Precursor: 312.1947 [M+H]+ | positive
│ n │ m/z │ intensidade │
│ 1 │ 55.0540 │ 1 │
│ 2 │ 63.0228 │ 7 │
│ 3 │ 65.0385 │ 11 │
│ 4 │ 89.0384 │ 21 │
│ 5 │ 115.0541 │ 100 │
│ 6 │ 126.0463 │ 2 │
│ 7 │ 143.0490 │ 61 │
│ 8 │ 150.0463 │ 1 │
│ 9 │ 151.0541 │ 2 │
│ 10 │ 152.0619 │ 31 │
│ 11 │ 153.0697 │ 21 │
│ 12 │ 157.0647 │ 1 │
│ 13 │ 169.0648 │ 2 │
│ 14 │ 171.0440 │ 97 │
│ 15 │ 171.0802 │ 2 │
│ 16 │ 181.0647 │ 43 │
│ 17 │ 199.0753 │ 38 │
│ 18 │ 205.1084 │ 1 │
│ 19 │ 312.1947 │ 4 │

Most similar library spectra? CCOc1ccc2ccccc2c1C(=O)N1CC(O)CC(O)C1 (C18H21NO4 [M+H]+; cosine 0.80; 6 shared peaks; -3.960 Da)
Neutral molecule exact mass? 311.1885
Formulas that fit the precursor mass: C15H25F4NO (+0.6 ppm), C13H22FN7O (+1.4 ppm), C20H25NO2 (-3.6 ppm); 12 CHNOPSFCl formulas within 5 ppm
What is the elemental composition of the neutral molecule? C20H25NO2
What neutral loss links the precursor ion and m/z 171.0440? C9H19N
Which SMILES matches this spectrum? CCOc1ccc2ccccc2c1C(=O)NC1CCCCCC1
Instrument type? Orbitrap ID-X, MSn scans merged into one pseudo-MS2
CE: NCE 20/30/40/60 merged
